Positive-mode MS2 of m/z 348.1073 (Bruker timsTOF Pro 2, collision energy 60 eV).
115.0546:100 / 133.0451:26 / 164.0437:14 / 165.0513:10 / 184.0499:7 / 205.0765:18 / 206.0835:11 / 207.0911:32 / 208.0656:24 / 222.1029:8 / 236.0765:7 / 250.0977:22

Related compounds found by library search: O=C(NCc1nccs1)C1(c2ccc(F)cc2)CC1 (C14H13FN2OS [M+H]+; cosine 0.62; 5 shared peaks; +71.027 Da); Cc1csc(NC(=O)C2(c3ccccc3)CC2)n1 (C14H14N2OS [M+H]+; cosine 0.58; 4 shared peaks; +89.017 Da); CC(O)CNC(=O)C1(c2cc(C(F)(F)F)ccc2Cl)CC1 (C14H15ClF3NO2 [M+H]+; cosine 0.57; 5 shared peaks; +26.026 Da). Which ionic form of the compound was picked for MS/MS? [M+H]+. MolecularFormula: C16H12F3N5O. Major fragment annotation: 165.0513 C10H7F2+; 115.0546 C9H7+. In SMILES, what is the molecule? O=C(NC1(C(F)(F)F)CCc2ccccc21)c1ccn2nnnc2c1.
